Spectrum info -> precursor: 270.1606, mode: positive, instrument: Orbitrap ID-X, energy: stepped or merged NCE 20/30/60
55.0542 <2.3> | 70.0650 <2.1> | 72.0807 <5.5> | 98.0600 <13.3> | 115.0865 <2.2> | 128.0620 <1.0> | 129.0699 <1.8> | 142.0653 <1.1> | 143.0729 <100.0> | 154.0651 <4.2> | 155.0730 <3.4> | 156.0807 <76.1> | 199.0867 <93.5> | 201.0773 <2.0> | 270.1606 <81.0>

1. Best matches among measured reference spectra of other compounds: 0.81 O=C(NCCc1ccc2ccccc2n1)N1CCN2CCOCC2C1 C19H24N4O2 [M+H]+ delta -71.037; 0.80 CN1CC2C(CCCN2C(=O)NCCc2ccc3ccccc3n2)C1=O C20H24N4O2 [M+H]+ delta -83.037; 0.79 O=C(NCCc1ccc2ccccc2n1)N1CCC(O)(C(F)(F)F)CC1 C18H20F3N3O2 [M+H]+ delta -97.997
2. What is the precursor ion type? [M+H]+
3. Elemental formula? C16H19N3O
4. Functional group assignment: urea; benzene ring; pyridine; pyrrolidine
5. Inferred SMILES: O=C(NCCc1ccc2ncccc2c1)N1CCCC1
